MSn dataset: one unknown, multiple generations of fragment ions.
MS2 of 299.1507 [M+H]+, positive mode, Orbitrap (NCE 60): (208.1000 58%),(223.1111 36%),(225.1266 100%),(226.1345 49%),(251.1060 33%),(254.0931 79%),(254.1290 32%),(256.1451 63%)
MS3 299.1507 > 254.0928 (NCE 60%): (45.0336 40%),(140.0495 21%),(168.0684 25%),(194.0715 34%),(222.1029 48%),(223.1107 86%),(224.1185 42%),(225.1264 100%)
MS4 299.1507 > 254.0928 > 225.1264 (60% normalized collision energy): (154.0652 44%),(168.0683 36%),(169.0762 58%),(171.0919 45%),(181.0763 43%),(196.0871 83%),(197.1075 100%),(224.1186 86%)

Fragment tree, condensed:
C16H19N4O2+ -(C2H7N)-> C14H12N3O2+
Question: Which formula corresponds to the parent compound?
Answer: C16H18N4O2
Question: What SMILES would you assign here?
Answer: COCc1cncc(-c2cnc3c(c2)CCCN3C(N)=O)c1
